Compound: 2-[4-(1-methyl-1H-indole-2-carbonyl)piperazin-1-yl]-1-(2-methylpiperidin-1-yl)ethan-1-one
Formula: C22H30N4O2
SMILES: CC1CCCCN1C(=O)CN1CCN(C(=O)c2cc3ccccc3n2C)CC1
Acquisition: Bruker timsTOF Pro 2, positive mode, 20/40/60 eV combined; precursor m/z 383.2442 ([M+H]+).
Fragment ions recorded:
strong (>30%): 158.0612 256.1454 383.2460
medium (5-30%): 89.0396 130.0660
weak (<5%): 144.0816
Collision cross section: 207.0
